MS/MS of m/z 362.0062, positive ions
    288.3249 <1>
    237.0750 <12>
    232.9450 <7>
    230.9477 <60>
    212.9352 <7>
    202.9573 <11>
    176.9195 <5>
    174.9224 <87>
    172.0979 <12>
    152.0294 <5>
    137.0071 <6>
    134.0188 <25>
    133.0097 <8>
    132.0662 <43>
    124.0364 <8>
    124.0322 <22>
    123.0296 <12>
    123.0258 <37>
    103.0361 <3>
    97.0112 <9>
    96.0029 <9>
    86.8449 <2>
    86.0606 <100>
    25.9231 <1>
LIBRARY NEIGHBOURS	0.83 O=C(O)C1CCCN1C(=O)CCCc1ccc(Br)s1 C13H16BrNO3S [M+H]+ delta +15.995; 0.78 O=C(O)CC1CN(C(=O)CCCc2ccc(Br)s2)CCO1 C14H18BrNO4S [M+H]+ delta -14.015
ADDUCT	[M+H]+
FORMULA	C13H16BrNO4S
SMILES	O=C(O)C1CN(C(=O)CCCc2ccc(Br)s2)CCO1
NAME	4-[4-(5-bromothiophen-2-yl)butanoyl]morpholine-2-carboxylic acid
INSTRUMENT	Bruker timsTOF Pro 2
COLLISION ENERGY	40 eV
CCS	236.8
